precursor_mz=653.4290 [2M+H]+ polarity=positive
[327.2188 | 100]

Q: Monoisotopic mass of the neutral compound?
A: 326.2107
Q: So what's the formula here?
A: C19H26N4O
Q: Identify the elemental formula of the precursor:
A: C38H53N8O2+
Q: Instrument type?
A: Bruker timsTOF Pro 2
Q: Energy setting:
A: 20 eV
Q: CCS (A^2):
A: 244.4
